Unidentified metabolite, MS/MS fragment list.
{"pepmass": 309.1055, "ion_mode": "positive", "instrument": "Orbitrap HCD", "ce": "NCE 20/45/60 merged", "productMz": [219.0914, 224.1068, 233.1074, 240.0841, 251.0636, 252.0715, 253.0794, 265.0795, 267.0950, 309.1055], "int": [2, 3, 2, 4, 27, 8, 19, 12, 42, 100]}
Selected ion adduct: [M+H]+
State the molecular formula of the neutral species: C18H16N2OS
Contained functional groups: ketone; nitrile; thioether; benzene ring; pyridine
SMILES: CC(=O)CSc1nc2c(c(-c3ccccc3)c1C#N)CCC2
